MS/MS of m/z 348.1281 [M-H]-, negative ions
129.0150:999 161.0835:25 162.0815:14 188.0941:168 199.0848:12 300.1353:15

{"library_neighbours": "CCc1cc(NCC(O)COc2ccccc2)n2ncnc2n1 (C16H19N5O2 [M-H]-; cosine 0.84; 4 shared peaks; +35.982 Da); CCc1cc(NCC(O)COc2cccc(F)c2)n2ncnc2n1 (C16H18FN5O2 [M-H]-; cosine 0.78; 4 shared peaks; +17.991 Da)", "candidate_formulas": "C16H17F2N5O2 (+1.0 ppm), C18H23NO4S (+1.7 ppm), C19H19N5S (-2.1 ppm), C14H22F2N3O3P (-3.7 ppm); 64 CHNOPSFCl formulas within 10 ppm", "formula": "C16H17F2N5O2", "precursor_ion": "C16H16F2N5O2-", "smiles": "CCc1cc(NCC(O)COc2ccc(F)c(F)c2)n2ncnc2n1", "instrument": "Bruker timsTOF Pro 2", "collision_energy": "40 eV", "ccs": "188.2"}
